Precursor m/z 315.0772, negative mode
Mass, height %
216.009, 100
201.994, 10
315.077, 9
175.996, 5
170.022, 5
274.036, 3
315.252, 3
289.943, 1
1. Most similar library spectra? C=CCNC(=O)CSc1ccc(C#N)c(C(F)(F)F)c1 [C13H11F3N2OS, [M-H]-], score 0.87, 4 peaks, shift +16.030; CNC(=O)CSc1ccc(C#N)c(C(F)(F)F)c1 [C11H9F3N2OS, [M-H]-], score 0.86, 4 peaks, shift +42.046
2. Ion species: [M-H]-
3. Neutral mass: 316.0857
4. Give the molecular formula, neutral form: C14H15F3N2OS
5. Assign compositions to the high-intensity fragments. 216.009 C9H5F3NS-, 201.994 C8H3F3NS-, 175.996 C9H3FNS-, 170.022 C8H3F3N-
6. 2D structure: c1cc(SCC(=O)NC(C)(C)C)cc(C(F)(F)F)c1C#N
7. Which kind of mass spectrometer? Bruker timsTOF Pro 2
8. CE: 20 eV
9. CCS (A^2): 178.7
